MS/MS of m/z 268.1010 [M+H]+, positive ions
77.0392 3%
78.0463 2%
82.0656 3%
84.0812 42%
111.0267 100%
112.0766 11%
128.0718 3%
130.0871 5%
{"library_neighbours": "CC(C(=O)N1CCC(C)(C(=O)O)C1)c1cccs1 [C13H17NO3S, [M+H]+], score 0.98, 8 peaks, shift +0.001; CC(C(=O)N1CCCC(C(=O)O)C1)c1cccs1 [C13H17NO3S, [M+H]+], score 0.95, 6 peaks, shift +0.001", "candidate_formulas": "C13H17NO3S (+3.0 ppm), C5H13F4N5O3 (-6.5 ppm), C7H18N5O2PS (+6.9 ppm), C10H15F2NO5 (+7.1 ppm), C10H21NO3S2 (-9.6 ppm); 17 CHNOPSFCl formulas within 10 ppm", "formula": "C13H17NO3S", "fragments": "130.0871 C6H12NO2+, 112.0766 C6H10NO+, 111.0267 C6H7S+, 84.0812 C5H10N+, 77.0392 C6H5+", "groups": "carboxylic acid, amide, pyrrolidine, thiophene", "smiles": "Cc1ccc(CC(=O)N2CCC(C)(C(=O)O)C2)s1", "name": "3-methyl-1-[2-(5-methylthiophen-2-yl)acetyl]pyrrolidine-3-carboxylic acid", "instrument": "Bruker timsTOF Pro 2", "collision_energy": "40 eV", "ccs": "159.8"}
